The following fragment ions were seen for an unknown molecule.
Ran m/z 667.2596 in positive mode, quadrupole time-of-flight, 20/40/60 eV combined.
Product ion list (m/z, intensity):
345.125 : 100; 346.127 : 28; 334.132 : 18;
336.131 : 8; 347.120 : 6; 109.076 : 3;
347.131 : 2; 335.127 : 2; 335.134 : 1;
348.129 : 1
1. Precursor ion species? [2M+Na]+
2. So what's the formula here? C16H22N2O3S
3. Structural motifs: amide; thioether; benzene ring; morpholine
4. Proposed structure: CC(NC(=O)CCSc1ccccc1)C(=O)N1CCOCC1
